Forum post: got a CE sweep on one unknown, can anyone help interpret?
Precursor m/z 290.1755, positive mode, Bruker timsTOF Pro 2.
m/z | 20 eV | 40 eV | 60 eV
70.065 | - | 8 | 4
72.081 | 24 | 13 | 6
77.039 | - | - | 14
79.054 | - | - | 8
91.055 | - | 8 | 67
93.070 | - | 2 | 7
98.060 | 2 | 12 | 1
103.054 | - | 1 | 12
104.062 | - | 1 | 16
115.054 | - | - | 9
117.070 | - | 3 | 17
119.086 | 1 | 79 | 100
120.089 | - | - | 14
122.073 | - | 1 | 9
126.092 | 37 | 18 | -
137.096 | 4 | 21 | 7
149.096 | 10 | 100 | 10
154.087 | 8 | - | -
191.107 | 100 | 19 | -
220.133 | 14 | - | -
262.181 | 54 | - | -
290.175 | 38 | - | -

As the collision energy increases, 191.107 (C12H15O2+) gives way to 119.086 (C9H11+) as the dominant ion.
1. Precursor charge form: [M+H-NH3]+
2. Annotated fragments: 262.181 C16H24NO2+, 220.133 C13H18NO2+, 191.107 C12H15O2+, 149.096 C10H13O+, 137.096 C9H13O+, 126.092 C7H12NO+, 119.086 C9H11+, 117.070 C9H9+
3. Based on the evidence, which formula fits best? C17H26N2O3
4. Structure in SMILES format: Cc1cc(C)c(C)c(OCCC(=O)NCC(C)(C)C(N)=O)c1
